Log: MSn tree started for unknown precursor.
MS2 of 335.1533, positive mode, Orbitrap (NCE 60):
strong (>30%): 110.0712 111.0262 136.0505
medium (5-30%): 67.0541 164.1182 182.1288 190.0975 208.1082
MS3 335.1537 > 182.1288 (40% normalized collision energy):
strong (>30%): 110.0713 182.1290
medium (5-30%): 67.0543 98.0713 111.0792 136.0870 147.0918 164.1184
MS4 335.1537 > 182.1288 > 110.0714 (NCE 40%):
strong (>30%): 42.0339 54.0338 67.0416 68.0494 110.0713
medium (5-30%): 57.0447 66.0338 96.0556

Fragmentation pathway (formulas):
C16H23N4O2S+ -(C7H7NOS)-> C9H16N3O+ -(C4H8O)-> C5H8N3+
adduct	[M+H]+
formula	C16H22N4O2S
smiles	c1ccc(C(C)NC(=O)Nc2cc(C3CCCOC3)nn2C)s1
